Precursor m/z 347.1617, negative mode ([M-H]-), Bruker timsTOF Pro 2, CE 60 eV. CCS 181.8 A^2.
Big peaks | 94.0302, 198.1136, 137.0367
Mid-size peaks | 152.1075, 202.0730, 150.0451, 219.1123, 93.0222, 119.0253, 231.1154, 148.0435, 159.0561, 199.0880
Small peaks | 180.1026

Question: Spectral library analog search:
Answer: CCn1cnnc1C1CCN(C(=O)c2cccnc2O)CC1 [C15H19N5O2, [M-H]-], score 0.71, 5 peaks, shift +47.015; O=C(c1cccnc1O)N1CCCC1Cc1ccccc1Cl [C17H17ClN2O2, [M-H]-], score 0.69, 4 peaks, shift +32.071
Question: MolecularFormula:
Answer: C18H24N2O5
Question: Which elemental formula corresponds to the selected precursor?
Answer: C18H23N2O5-
Question: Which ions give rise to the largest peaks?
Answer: 198.1136 C10H16NO3-; 137.0367 C6H5N2O2-; 94.0302 C5H4NO-
Question: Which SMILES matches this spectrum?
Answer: CCOc1cccnc1C(=O)N1CCC(C2CCC(C(=O)O)O2)CC1
